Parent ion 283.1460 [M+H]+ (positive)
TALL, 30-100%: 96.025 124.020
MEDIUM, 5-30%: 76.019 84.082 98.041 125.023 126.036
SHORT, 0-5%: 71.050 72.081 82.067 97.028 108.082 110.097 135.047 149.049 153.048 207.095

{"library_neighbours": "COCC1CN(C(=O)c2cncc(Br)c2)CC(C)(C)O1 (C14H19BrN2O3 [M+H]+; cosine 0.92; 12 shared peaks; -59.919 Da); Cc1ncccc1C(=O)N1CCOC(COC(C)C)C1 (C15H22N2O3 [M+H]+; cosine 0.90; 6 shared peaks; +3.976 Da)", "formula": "C14H19FN2O3", "fragments": "126.036 C6H5FNO+, 124.020 C6H3FNO+, 98.041 C5H5FN+, 96.025 C5H3FN+, 84.082 C5H10N+, 82.067 C5H8N+", "smiles": "COCC1CN(C(=O)c2cncc(F)c2)CC(C)(C)O1", "instrument": "Bruker timsTOF Pro 2", "collision_energy": "40 eV", "ccs": "169.6"}
